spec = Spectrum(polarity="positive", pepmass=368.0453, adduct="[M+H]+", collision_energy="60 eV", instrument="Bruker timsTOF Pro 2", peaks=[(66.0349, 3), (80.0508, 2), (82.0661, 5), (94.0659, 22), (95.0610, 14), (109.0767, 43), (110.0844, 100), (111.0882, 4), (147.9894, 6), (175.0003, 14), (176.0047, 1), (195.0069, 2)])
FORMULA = C13H13ClF3N3O2S
FRAGMENTS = 110.0844 C6H10N2+
NAME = N-[4-chloro-2-(trifluoromethyl)phenyl]-1,3,5-trimethyl-1H-pyrazole-4-sulfonamide
SMILES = Cc1nn(C)c(C)c1S(=O)(=O)Nc1ccc(Cl)cc1C(F)(F)F
